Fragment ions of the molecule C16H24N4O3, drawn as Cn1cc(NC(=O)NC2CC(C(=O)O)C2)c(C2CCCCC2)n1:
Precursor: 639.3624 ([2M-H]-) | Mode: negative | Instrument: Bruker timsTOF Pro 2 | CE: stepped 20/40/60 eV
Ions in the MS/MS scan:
114.0561 (11) <C5H8NO2->; 140.0353 (7) <C6H6NO3->; 319.1777 (100) <C16H23N4O3->
Collision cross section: 254.8
